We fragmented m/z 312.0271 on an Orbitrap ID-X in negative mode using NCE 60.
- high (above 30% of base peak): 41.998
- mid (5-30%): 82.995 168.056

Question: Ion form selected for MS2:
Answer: [M-H]-
Question: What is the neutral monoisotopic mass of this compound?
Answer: 313.0344
Question: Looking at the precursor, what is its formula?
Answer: C15H10N3OS2-
Question: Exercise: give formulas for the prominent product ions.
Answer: 41.998 CNO-
Question: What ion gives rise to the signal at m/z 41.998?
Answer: CNO-
Question: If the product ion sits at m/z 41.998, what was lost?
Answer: C14H10N2S2
Question: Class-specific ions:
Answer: 41.998 = cyanate
Question: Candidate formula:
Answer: C15H11N3OS2
Question: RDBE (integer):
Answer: 12
Question: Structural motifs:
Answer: amide, aniline nitrogen, benzene ring, pyridine, thiophene
Question: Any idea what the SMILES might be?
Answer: O=C(NC(=S)Nc1cccc2ncccc12)c1cccs1
